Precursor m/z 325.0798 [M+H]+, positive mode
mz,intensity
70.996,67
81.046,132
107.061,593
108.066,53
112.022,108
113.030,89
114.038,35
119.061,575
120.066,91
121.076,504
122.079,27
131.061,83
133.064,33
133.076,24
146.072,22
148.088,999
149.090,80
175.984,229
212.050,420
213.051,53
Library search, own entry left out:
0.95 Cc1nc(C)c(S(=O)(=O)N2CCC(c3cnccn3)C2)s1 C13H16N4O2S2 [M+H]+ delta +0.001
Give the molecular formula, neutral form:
C13H16N4O2S2
Formula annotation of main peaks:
212.050 C8H10N3O2S+, 175.984 C5H6NO2S2+, 148.088 C8H10N3+, 121.076 C7H9N2+, 119.061 C7H7N2+, 112.022 C5H6NS+, 107.061 C6H7N2+, 81.046 C4H5N2+
Which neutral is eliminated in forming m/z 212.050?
C5H7NS
Resolved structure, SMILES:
Cc1nc(C)c(S(=O)(=O)N2CCC(c3ncccn3)C2)s1
Which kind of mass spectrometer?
Bruker timsTOF Pro 2
Which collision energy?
40 eV
